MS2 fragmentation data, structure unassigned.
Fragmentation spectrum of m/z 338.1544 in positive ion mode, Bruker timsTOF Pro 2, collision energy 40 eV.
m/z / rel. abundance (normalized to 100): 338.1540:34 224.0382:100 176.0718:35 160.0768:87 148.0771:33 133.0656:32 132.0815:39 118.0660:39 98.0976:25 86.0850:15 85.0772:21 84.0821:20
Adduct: [M+H]+
Neutral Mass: 337.1460
Precursor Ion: C16H24N3O3S+
Formula: C16H23N3O3S
Rdbe: 7
Smiles: CN(C)C1CCN(S(=O)(=O)c2ccc3c(c2)CCCC(=O)N3)C1
